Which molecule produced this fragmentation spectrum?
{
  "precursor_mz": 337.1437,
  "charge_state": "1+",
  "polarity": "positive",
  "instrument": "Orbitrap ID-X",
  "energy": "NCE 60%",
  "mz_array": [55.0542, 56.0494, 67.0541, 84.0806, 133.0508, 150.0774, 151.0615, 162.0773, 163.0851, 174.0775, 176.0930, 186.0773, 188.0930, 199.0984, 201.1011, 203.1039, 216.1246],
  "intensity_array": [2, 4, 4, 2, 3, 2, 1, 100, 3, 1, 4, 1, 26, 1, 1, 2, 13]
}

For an [M+H]+ ion, the uncharged species has mass 337.1437 - 1.0073 = 336.1364 Da.
Mass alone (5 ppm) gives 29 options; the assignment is C14H20N6O2S, error -1.3 ppm, RDBE 8.
Which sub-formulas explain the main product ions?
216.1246 C11H14N5+, loss of C3H7NO2S
188.0930 C9H10N5+, loss of C5H11NO2S
176.0930 C8H10N5+, loss of C6H11NO2S
163.0851 C7H9N5+, loss of C7H12NO2S
162.0773 C7H8N5+, loss of C7H13NO2S
67.0541 C5H7+, loss of C9H14N6O2S
56.0494 C3H6N+, loss of C11H15N5O2S
Matched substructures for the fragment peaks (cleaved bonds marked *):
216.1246 *C1CCN(c2ncnc3c2cnn3C)CC1
Annotated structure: N-(1-{1-methyl-1H-pyrazolo[3,4-d]pyrimidin-4-yl}piperidin-4-yl)cyclopropanesulfonamide (C14H20N6O2S), N1(c2ncnc3c2cnn3C)CCC(NS(=O)(=O)C2CC2)CC1
